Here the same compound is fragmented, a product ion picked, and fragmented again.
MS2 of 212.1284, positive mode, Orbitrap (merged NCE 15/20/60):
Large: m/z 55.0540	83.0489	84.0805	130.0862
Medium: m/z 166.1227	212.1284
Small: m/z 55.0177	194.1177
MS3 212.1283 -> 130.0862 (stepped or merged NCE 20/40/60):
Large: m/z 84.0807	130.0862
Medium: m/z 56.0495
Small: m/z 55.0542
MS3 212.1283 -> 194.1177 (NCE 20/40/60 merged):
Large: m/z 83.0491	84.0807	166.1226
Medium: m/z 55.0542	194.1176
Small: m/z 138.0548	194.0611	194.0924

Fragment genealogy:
C11H18NO3+ -(C5H6O)-> C6H12NO2+
C11H18NO3+ -(H2O)-> C11H16NO2+
Question: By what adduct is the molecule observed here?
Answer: [M+H]+
Question: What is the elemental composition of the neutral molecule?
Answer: C11H17NO3
Question: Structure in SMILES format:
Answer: CC1CC1C(=O)N1CCCCC1C(=O)O
